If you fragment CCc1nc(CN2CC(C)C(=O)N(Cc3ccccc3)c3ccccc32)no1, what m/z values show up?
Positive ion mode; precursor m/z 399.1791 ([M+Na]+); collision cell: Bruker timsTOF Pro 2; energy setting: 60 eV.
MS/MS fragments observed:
>30%: 91.0548 [C7H7+]
5-30%: 223.1229 [C15H15N2+]; 119.0613; 207.0934 [C14H11N2+]
<5%: 105.0696; 132.0697; 208.1018; 131.0603; 187.0869 [C11H11N2O+]; 145.0767 [C9H9N2+]
